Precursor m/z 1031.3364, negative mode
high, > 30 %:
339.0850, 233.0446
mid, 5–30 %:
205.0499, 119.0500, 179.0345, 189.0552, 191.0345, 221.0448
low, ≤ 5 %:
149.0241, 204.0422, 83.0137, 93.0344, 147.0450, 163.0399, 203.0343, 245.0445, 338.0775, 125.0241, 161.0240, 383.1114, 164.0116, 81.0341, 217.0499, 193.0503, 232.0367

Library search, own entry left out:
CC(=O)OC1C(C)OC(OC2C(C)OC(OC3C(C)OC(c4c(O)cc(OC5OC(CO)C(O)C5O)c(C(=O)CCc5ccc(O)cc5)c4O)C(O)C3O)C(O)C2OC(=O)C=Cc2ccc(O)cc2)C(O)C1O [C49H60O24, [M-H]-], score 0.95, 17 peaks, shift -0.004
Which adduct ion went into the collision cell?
[M-H]-
Which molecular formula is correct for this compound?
C49H60O24
Chemical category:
Phenylpropanoids and polyketides > Flavonoids > Flavonoid glycosides
Top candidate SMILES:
CC(=O)OC1C(OC2C(C)OC(Oc3cc(O)c(C4OCC(O)C(O)C4OC4OC(C)C(O)C(O)C4O)c(O)c3C(=O)CCc3ccc(O)cc3)C(OC(=O)C=Cc3ccc(O)cc3)C2O)OC(C)C(O)C1O
Instrument:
Orbitrap ID-X, MSn scans merged into one pseudo-MS2
Energy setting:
merged NCE 20/30/40/60
